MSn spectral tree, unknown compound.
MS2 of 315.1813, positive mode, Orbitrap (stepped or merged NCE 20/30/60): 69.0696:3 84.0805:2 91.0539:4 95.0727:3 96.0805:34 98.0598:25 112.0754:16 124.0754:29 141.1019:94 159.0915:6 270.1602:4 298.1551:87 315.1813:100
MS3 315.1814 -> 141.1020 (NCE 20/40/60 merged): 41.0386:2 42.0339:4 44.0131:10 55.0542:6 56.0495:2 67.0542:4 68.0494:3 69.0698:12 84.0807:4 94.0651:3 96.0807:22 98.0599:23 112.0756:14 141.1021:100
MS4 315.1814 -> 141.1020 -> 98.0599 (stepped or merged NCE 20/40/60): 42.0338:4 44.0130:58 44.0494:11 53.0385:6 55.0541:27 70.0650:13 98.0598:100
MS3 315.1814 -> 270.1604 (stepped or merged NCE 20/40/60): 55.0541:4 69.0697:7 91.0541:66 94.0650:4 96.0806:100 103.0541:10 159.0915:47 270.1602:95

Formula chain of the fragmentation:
C17H23N4O2+ -(C10H10N2O)-> C7H13N2O+ -(C2H5N)-> C5H8NO+
C17H23N4O2+ -(CH3NO)-> C16H20N3O+
{"adduct": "[M+H]+", "formula": "C17H22N4O2", "smiles": "NC(=O)C1CCN(CC(=O)N2N=CCC2c2ccccc2)CC1"}
